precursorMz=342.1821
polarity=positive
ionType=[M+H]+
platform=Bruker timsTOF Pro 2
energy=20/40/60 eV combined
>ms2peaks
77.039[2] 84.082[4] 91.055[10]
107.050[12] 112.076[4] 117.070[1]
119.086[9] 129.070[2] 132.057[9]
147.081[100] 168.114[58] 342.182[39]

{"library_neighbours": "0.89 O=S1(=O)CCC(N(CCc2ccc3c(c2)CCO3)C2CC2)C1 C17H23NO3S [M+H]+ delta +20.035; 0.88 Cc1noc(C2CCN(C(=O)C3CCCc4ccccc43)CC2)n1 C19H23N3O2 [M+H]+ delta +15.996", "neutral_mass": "341.1739", "formula": "C19H23N3O3", "diagnostic_ions": "91.055 = benzyl/tropylium; 84.082 = tetrahydropyridinium (piperidine type)", "smiles": "Cc1noc(C2CCN(C(=O)C3CCCc4c(O)cccc43)CC2)n1"}
